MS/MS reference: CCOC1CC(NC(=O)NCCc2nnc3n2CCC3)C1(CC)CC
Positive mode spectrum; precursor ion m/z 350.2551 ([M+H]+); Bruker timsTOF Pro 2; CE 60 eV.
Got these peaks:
68.0496  2% / 83.0609  4% / 96.0565  3% / 97.0765  4% / 108.0566  23% / 123.0800  51% / 124.0876  28% / 136.0879  100% / 151.0625  6% / 153.1141  5% / 179.0936  78%
CCS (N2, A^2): 194.7
